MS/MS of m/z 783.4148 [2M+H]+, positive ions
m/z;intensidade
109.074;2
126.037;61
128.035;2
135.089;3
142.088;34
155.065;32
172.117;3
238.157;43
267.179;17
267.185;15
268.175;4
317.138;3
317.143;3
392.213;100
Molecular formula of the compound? C19H29N5O2S. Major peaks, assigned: 155.065 C7H11N2S+, 126.037 C6H8NS+. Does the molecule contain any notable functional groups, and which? lactam, methoxy, secondary amine, pyrazole, thiazole. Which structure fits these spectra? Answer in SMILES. COCCN1C(=O)CC(CNCc2sc(C)nc2C)C1c1cnn(C)c1C. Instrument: Bruker timsTOF Pro 2. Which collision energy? stepped 20/40/60 eV. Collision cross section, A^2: 282.4.
